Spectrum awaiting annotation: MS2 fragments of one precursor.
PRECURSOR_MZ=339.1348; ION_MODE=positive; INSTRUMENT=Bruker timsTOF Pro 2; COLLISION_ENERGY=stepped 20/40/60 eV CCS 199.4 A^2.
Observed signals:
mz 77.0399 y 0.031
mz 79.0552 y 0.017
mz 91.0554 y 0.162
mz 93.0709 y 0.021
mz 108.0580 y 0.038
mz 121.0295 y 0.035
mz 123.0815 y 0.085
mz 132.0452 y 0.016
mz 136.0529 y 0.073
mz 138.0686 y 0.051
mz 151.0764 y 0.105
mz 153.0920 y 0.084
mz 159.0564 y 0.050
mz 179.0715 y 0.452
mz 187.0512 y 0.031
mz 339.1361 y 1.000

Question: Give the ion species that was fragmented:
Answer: [M+H]+
Question: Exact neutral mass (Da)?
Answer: 338.1267
Question: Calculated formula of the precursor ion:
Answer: C19H19N2O4+
Question: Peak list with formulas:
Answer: 179.0715 C10H11O3+; 159.0564 C9H7N2O+; 153.0920 C9H13O2+; 151.0764 C9H11O2+; 138.0686 C8H10O2+; 136.0529 C8H8O2+; 123.0815 C8H11O+; 91.0554 C7H7+
Question: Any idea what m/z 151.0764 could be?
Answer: C9H11O2+
Question: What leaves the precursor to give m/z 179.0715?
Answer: C9H8N2O
Question: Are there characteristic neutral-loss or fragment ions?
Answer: 77.0399 = phenyl
Question: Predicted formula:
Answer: C19H18N2O4
Question: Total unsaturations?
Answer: 12
Question: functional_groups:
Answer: amide, methoxy, benzene ring
Question: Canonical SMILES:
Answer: COc1cc(C(=O)Nc2ccc(-c3cnco3)cc2)cc(OC)c1C
